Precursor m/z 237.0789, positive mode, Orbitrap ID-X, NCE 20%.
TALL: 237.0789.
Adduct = [M+H]+
Candidate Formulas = C12H13ClN2O (-0.1 ppm), C11H13N2O2P (+0.7 ppm), C10H17FOS2 (+4.8 ppm); 9 CHNOPSFCl formulas within 5 ppm
Formula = C12H13ClN2O
Smiles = O=C1Nc2cc(Cl)ccc2C12CCNCC2
